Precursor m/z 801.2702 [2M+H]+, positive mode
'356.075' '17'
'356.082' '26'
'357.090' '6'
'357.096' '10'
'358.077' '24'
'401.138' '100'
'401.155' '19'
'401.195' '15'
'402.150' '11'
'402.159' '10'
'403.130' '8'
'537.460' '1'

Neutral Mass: 400.1302
Formula: C20H21ClN4O3
Precursor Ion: C40H43Cl2N8O6+
Fragments: 401.138 C20H22ClN4O3+
Instrument: Bruker timsTOF Pro 2
Collision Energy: 40 eV
Ccs: 273.1
